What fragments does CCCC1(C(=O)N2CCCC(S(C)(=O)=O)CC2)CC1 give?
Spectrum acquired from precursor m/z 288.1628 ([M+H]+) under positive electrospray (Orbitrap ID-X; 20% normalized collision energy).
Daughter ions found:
55.0539 <13> <C4H7+> / 83.0851 <7> <C6H11+> / 111.0800 <100> <C7H11O+> / 178.0893 <4> <C7H16NO2S+> / 204.1128 <2> / 288.1630 <24> <C14H26NO3S+>
